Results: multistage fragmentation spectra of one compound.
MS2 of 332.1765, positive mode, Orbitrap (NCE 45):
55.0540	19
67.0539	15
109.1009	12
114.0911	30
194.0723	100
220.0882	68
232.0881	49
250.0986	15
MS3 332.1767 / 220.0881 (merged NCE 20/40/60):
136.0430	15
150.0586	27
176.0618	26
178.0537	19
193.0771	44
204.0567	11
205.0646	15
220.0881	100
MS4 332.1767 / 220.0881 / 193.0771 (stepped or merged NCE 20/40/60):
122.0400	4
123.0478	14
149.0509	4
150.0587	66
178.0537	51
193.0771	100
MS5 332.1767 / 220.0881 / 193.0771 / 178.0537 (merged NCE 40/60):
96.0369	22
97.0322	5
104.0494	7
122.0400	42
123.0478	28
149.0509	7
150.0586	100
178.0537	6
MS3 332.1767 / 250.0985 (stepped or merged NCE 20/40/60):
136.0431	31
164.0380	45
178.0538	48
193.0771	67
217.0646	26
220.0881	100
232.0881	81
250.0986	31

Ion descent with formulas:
C18H23FN3O2+, minus C7H12O gives C11H11FN3O+, minus CHN gives C10H10FN2O+, minus CH3 gives C9H7FN2O+
C18H23FN3O2+, minus C6H10 gives C12H13FN3O2+
The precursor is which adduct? [M+H]+
Best-fit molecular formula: C18H22FN3O2
SMILES: COc1ccc2c(NC3CCOC4(CCCC4)C3)ncnc2c1F
